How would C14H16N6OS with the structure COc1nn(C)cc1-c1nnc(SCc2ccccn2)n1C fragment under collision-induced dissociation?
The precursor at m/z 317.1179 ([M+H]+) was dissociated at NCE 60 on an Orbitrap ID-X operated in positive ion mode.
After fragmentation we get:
93.057 16 C6H7N+
110.060 11
124.021 100 C6H6NS+
133.051 11
138.066 8
150.053 9
152.082 23
179.080 61 C7H9N5O+
194.104 63 C8H12N5O+
196.065 27 C7H10N5S+
224.061 37 C8H10N5OS+
225.068 13 C8H11N5OS+
